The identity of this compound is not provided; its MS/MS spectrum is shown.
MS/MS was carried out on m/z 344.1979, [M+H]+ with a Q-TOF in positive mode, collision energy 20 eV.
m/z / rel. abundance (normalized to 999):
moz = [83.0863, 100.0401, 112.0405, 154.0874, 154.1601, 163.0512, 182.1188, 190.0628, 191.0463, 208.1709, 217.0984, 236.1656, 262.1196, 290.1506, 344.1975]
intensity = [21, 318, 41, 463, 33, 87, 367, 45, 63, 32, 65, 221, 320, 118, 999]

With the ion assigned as [M+H]+, the free molecule has mass 344.1979 - 1.0073 = 343.1906.
With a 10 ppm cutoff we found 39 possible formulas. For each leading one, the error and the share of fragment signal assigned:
C19H25N3O3 +3.0 ppm, 100%
C13H26N7O2P +6.0 ppm, 95%
C12H22FN9O2 +7.5 ppm, 92%
Assigned: C19H25N3O3; ppm error +3.0; rings + double bonds 9.
So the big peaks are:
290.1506 C15H20N3O3+, loss of C4H6
262.1196 C13H16N3O3+, loss of C6H10
217.0984 C12H13N2O2+, loss of C7H13NO
191.0463 C9H7N2O3+, loss of C10H19N
190.0628 C9H8N3O2+, loss of C10H18O
163.0512 C8H7N2O2+, loss of C11H19NO
154.1601 C10H20N+, loss of C9H6N2O3
Answer: C19H25N3O3, O=C(CCc1nc(-c2ccco2)no1)N(CC1CC1)C1CCCCC1
Isomeric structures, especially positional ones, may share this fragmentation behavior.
